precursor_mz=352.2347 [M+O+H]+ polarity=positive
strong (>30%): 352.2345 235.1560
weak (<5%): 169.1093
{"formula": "C17H29N5O2", "fragments": "235.1560 C12H19N4O+; 169.1093 C7H13N4O+", "smiles": "COC1CCN(C2CCCC2N(C)Cc2nnc3n2CCOC3)C1", "instrument": "Bruker timsTOF Pro 2", "collision_energy": "20 eV", "ccs": "183.8"}
